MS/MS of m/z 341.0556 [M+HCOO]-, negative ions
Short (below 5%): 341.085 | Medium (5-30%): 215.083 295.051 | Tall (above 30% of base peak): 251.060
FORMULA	C13H13ClN2O4
SMILES	O=C(CNC(=O)C1CC1)Nc1ccc(Cl)c(C(=O)O)c1
INSTRUMENT	Orbitrap ID-X
COLLISION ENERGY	NCE 20
